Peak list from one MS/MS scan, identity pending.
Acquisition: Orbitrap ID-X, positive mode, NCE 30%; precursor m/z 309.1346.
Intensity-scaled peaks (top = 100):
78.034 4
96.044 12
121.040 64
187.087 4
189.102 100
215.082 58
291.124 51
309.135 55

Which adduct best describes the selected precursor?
[M+H]+
If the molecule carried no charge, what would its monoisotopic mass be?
308.1273
Annotated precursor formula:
C17H17N4O2+
Fragment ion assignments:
215.082 C12H11N2O2+, 189.102 C11H13N2O+, 121.040 C6H5N2O+
Calculated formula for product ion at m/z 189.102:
C11H13N2O+
The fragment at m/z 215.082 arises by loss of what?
C5H6N2
What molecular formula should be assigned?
C17H16N4O2
Double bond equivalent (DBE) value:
12
What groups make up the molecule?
amide; methoxy; benzene ring; pyridine; pyrazole
Output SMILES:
COc1ccc(-c2cc(C(=O)Nc3ccccn3)n(C)n2)cc1
Molecule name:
EiM08-38451
